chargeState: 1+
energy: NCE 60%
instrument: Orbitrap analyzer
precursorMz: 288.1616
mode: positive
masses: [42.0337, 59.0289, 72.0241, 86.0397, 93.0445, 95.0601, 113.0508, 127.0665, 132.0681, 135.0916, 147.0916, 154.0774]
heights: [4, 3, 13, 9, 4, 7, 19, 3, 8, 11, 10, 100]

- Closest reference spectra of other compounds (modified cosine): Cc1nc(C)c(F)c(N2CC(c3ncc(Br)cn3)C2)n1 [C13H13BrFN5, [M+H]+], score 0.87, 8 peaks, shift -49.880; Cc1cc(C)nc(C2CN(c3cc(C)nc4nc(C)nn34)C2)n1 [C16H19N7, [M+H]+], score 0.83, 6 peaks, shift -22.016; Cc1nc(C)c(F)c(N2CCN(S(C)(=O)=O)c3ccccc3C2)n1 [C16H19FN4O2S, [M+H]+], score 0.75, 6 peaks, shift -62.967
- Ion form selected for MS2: [M+H]+
- Molecular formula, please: C15H18FN5
- Record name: 4-[3-(4,6-dimethylpyrimidin-2-yl)azetidin-1-yl]-5-fluoro-2,6-dimethylpyrimidine
- Translate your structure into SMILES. Cc1cc(C)nc(C2CN(c3nc(C)nc(C)c3F)C2)n1
